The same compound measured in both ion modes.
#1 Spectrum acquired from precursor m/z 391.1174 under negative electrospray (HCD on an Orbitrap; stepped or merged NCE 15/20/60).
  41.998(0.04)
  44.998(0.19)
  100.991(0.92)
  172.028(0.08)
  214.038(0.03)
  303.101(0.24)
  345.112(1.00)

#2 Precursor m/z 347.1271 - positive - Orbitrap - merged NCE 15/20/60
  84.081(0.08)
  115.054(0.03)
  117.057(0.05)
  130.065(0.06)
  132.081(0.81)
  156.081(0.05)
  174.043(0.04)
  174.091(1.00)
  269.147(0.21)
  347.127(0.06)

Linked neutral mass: 346.1192 from 391.1174 as [M+HCOO]-; 346.1198 from 347.1271 as [M+H]+
Molecular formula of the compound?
C17H19ClN4O2
Note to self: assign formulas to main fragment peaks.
from the [M+H]+ precursor, 174.091 C11H12NO+; 132.081 C9H10N+; 130.065 C9H8N+; 117.057 C8H7N+; 84.081 C5H10N+
Best-matching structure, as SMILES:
CC(=O)N1CCC(NC(=O)CCn2cc(Cl)cn2)c2ccccc21
